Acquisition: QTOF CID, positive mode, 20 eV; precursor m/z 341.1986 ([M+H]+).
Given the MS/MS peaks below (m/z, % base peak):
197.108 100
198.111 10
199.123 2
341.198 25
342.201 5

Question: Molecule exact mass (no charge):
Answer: 340.1899
Question: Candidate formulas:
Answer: C19H24N4O2 (+4.1 ppm), C16H34ClO3P (-6.1 ppm), C11H23F3N8O (-9.9 ppm); 35 CHNOPSFCl formulas within 10 ppm
Question: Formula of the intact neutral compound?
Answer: C19H24N4O2
Question: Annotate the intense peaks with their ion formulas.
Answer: 197.108 C13H13N2+
Question: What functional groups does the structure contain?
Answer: amide; tertiary amine; aniline nitrogen; benzene ring; pyridine; morpholine
Question: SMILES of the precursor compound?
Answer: CC1OCCN(Cc2ccc(N(C)c3ccccc3)nc2)C1C(N)=O
Question: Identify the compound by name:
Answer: (2R,3S)-2-methyl-4-({6-[methyl(phenyl)amino]pyridin-3-yl}methyl)morpholine-3-carboxamide
